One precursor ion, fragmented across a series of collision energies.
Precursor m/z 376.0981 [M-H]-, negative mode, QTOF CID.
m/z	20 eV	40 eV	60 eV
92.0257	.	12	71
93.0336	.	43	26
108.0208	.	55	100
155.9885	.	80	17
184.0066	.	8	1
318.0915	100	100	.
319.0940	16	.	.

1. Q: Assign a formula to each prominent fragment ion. 318.0915 C15H16N3O3S-, 93.0336 C6H5O-
2. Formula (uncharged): C17H19N3O5S
3. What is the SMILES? Cn1nccc1C1=CCN(S(=O)(=O)c2ccc(OCC(=O)O)cc2)CC1
